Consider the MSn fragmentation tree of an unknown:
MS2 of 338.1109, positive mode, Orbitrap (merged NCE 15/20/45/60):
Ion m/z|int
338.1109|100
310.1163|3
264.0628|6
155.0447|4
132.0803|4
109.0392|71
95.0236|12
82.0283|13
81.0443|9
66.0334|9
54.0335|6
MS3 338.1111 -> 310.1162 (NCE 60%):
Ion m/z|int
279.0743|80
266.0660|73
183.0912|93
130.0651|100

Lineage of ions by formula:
C16H15F3N3O2+ -(CO)-> C15H15F3N3O+
Precursor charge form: [M+H]+
Formula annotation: C16H14F3N3O2
Structure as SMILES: COc1nccc(C(=O)N2CCC(C(F)(F)F)c3ccccc32)n1
